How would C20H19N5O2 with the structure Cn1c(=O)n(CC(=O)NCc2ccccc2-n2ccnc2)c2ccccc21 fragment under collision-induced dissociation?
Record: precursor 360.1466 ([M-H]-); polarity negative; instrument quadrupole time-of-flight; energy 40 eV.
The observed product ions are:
67.0307:2[C3H3N2-] 131.0602:9[C8H7N2-] 132.0321:18 143.0611:7[C9H7N2-] 147.0563:100[C8H7N2O-] 171.0558:2[C10H7N2O-]
